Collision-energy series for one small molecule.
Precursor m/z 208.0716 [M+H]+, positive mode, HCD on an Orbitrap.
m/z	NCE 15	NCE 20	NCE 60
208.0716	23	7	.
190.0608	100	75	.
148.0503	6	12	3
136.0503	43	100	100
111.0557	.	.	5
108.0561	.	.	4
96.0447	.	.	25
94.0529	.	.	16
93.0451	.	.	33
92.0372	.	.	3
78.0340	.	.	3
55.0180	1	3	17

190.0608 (C9H8N3O2+) is most intense at low collision energy but is overtaken by 136.0503 (C6H6N3O+) at high collision energy.
Annotate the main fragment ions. 190.0608 C9H8N3O2+, 148.0503 C7H6N3O+, 136.0503 C6H6N3O+, 55.0180 C3H3O+. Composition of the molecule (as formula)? C9H9N3O3. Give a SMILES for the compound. O=C(O)CCn1nc2ccccn2c1=O.
